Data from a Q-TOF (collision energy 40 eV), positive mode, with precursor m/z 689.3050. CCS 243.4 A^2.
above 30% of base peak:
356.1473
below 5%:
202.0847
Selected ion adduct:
[2M+Na]+
Identify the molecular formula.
C18H23NO5
Formula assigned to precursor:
C36H46N2NaO10+
MS2 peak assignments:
356.1473 C18H23NNaO5+
What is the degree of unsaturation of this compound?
8
Structure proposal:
C(=O)(O)C1CCCC(C(=O)NCCc2ccc3c(c2)OCCO3)C1
Chemical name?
3-{[2-(2,3-dihydro-1,4-benzodioxin-6-yl)ethyl]carbamoyl}cyclohexane-1-carboxylic acid
